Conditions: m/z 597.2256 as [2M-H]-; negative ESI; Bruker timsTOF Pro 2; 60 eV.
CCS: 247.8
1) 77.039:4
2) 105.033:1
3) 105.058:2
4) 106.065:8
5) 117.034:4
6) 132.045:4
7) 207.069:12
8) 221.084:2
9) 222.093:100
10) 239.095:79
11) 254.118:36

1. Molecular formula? C17H17NO4
2. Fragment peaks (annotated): 254.118 C16H16NO2-; 222.093 C15H12NO-; 132.045 C8H6NO-; 106.065 C7H8N-; 77.039 C6H5-
3. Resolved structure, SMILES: COC(C(=O)Nc1cccc(CC(=O)O)c1)c1ccccc1
4. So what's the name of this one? 2-{3-[(2R)-2-methoxy-2-phenylacetamido]phenyl}acetic acid
